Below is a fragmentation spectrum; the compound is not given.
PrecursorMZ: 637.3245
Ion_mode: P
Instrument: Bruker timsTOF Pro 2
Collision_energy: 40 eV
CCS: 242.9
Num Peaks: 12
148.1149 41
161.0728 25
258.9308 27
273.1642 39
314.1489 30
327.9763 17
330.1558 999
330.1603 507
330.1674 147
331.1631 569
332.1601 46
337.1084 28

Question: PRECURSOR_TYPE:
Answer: [2M+Na]+
Question: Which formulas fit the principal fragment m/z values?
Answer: 330.1558 C19H21N3NaO+
Question: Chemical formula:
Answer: C19H21N3O
Question: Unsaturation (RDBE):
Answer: 11
Question: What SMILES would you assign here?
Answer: Cc1ccc(-c2nnc(C(C)Nc3cc(C)ccc3C)o2)cc1
